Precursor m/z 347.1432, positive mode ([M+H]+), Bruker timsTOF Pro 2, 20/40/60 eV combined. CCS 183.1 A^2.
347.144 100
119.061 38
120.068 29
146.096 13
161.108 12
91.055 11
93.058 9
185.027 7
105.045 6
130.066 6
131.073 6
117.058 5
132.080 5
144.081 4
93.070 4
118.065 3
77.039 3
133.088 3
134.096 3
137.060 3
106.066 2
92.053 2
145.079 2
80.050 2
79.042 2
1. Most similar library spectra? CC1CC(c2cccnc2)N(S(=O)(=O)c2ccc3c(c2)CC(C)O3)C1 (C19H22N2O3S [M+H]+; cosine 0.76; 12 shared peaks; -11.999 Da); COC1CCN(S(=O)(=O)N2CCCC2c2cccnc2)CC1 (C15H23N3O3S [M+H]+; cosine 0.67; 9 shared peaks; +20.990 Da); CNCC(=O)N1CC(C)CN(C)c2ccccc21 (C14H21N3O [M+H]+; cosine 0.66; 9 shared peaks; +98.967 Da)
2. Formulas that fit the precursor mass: C18H22N2O3S (+2.3 ppm), C15H21ClF2N4O (-3.7 ppm), C11H19FN8O2S (+6.8 ppm), C14H24ClN4O2P (+9.8 ppm); 78 CHNOPSFCl formulas within 10 ppm
3. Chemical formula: C18H22N2O3S
4. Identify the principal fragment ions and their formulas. 146.096 C10H12N+; 120.068 C7H8N2+; 119.061 C7H7N2+
5. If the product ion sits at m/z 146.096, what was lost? C8H11NO3S
6. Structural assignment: COc1ccc(C)cc1S(=O)(=O)N1CC(C)CC1c1cccnc1
